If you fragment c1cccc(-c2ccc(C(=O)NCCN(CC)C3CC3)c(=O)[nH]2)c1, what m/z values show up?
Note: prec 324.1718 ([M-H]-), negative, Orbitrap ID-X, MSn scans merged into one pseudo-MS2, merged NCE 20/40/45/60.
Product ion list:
{170.0610 : 46 C11H8NO-, 213.0669 : 10 C12H9N2O2-, 268.1092 : 90 C15H14N3O2-, 324.1711 : 100 C19H22N3O2-}
